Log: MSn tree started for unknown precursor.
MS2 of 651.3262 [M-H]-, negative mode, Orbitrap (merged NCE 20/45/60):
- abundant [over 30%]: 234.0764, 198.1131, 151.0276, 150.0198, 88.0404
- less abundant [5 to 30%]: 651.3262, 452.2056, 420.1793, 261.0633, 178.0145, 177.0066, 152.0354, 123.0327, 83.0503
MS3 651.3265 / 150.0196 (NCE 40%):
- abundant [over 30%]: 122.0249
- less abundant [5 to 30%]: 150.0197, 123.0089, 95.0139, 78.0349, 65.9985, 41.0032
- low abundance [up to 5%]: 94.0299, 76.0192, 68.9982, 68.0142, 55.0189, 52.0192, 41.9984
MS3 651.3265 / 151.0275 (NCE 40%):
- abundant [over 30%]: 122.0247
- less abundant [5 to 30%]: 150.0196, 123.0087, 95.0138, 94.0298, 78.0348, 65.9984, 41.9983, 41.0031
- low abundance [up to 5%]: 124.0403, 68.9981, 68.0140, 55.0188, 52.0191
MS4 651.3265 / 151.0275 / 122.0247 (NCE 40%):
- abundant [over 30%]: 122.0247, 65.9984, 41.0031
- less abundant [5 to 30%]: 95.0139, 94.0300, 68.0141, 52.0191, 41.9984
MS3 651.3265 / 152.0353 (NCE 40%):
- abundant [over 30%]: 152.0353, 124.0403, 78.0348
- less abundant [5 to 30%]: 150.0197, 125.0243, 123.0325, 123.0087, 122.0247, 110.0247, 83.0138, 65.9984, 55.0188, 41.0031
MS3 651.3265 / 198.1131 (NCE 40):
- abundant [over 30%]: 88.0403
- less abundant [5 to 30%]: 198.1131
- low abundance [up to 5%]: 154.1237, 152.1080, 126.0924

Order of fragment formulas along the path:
C36H47N2O9-, minus C26H31NO6 gives C10H16NO3-
Molecular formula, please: C36H48N2O9
Compound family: Organic acids and derivatives / Carboxylic acids and derivatives
Compound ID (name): Hydroxymycotrienin A
Give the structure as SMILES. COC1C=CC=CC=CCC(OC(=O)C(C)NC(=O)C2CCCCC2)C(C)C(O)C(C)=CCCC2=C(O)C(=O)C=C(NC(=O)C1)C2=O
